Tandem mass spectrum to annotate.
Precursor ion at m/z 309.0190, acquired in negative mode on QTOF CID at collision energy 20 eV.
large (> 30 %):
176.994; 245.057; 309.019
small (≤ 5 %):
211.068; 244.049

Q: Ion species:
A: [M-H]-
Q: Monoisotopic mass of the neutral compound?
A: 310.0257
Q: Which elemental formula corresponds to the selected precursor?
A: C10H11F2N2O3S2-
Q: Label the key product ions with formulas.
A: 245.057 C10H11F2N2OS-; 176.994 C5H3F2N2OS-
Q: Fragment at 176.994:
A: C5H3F2N2OS-
Q: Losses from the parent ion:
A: O2S (sulfur dioxide) to 245.057
Q: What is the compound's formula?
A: C10H12F2N2O3S2
Q: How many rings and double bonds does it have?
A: 5
Q: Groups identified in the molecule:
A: sulfone, thioether, pyrimidine
Q: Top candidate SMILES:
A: O=S1(=O)CC(CCSc2nc(O)cc(C(F)F)n2)C1
Q: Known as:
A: 3-(2-{[4-(difluoromethyl)-6-hydroxypyrimidin-2-yl]sulfanyl}ethyl)-1lambda6-thietane-1,1-dione
